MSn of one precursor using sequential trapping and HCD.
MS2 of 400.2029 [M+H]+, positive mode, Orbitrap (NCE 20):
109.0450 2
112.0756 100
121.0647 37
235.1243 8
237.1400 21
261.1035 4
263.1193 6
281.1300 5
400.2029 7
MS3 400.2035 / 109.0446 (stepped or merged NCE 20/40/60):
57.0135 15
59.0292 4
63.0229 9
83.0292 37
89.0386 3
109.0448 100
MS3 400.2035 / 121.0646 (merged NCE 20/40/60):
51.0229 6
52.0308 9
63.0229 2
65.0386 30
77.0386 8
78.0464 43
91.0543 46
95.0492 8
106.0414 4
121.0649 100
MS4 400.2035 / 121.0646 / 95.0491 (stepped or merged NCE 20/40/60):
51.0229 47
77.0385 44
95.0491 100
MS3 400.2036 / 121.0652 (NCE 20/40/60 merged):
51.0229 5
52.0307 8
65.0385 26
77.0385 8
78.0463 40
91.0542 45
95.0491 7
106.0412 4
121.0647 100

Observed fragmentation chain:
C22H27FN3O3+, minus C15H21N3O3 gives C7H6F+
C22H27FN3O3+, minus C14H18FN3O2 gives C8H9O+, minus C2H2 gives C6H7O+
FORMULA: C22H26FN3O3
SMILES: COc1cccc(CNC(=O)N2CCC(C(=O)NCc3ccc(F)cc3)CC2)c1
